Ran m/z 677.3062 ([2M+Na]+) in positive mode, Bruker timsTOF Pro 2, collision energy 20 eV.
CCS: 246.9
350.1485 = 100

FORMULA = C18H21N3O3
